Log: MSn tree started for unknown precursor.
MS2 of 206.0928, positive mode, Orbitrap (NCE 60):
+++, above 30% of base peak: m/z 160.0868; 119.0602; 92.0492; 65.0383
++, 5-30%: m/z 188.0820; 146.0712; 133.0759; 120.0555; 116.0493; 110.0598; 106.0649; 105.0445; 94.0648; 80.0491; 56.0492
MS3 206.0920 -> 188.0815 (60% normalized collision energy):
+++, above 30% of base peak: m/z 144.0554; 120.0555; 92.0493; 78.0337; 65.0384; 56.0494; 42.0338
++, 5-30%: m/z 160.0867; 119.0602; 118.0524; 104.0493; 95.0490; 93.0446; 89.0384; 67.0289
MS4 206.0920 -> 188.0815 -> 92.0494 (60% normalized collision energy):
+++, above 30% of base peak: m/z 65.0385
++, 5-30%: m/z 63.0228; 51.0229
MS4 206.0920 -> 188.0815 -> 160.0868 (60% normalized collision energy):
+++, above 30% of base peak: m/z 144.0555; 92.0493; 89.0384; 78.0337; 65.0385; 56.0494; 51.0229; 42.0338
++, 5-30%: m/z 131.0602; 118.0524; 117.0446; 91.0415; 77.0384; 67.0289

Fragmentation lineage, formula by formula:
C10H12N3O2+ -(H2O)-> C10H10N3O+ -(CO)-> C9H10N3+
- What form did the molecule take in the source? [M+H]+
- Give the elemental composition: C10H11N3O2
- SMILES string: Cc1nc2c(cc1C(=O)O)c(C)nn2C
